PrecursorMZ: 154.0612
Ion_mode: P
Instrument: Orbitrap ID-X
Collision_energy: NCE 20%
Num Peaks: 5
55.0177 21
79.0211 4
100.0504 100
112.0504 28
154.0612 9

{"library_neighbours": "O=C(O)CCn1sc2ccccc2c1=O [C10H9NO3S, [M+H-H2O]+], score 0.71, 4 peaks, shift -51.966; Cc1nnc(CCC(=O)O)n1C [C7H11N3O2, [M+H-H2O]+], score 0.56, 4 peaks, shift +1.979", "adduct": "[M+H-H2O]+", "formula": "C6H9N3O3", "precursor_ion": "C6H8N3O2+", "smiles": "Cn1cnn(CCC(=O)O)c1=O"}
